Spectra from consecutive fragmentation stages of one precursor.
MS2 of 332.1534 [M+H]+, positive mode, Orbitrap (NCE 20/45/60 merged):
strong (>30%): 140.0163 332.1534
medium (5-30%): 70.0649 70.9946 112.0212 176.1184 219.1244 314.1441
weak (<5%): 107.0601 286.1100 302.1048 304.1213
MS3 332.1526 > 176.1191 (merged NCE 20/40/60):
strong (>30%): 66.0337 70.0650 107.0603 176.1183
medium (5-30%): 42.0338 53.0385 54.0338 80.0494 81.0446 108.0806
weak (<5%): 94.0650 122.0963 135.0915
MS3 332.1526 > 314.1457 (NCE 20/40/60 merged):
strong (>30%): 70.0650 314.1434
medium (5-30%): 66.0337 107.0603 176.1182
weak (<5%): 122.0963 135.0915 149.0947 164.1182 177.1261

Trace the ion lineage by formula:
C16H22N5OS+ -(C6H8N2OS)-> C10H14N3+
C16H22N5OS+ -(H2O)-> C16H20N5S+
FORMULA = C16H21N5OS
SMILES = Cc1cc(N2CCCC2)nc(CNC(=O)c2sc(C)nc2C)n1
